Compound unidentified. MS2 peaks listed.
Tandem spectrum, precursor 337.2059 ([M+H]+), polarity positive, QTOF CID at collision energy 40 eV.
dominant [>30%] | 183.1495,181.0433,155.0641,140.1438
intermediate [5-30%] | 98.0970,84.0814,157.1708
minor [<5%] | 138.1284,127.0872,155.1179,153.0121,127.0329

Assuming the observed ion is [M+H]+, M is 337.2059 - 1.0073 = 336.1986 Da.
23 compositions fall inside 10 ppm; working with C17H28N4OS (+0.7 ppm; RDBE 6).
Product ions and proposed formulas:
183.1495 C10H19N2O+, loss of C7H10N2S
181.0433 C8H9N2OS+, loss of C9H20N2
155.0641 C7H11N2S+, loss of C10H18N2O
140.1438 C9H18N+, loss of C8H11N3OS
98.0970 C6H12N+, loss of C11H17N3OS
Fragment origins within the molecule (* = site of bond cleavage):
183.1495 *C(=O)NC1CCN(CCCC)CC1
181.0433 *C(=O)Nc1nc2c(s1)CCCC2
155.0641 *Nc1nc2c(s1)CCCC2
140.1438 *C1CCN(CCCC)CC1
Name: 1-(1-butylpiperidin-4-yl)-3-(4,5,6,7-tetrahydro-1,3-benzothiazol-2-yl)urea; Formula: C17H28N4OS; SMILES: C1CN(CCCC)CCC1NC(=O)Nc1nc2c(s1)CCCC2
